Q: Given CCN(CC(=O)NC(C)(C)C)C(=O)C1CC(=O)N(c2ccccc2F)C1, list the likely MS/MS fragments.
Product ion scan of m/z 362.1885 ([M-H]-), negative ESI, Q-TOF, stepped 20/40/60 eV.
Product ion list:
S (above 30% of base peak)	110.0411 [C6H5FN-], 140.0713 [C7H10NO2-], 152.0716 [C8H10NO2-], 157.1347 [C8H17N2O-], 362.1892 [C19H25FN3O3-]
M (5-30%)	111.0324 [C5H5NO2-], 118.0274, 118.0303 [C7H4NO-], 123.0329 [C6H5NO2-], 168.1036 [C9H14NO2-], 243.1132, 263.1190, 342.1856 [C19H24N3O3-]
W (below 5%)	132.0440, 158.0643, 186.0544, 206.0612, 209.1283, 251.1394, 251.1434
CCS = 190.7
